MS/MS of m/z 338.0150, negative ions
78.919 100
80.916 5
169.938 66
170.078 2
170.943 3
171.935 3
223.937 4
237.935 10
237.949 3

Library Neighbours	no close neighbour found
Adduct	[M-H]-
Formula	C13H14BrN3O3
Fragments	237.949 C9H5BrNO2-; 78.919 Br-
Smiles	C(C)(C)Oc1cc(Br)cc(C(=O)Nc2nonc2C)c1
Name	3-bromo-N-(4-methyl-1,2,5-oxadiazol-3-yl)-5-(propan-2-yloxy)benzamide
Instrument	Bruker timsTOF Pro 2
Collision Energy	60 eV
Ccs	174.9
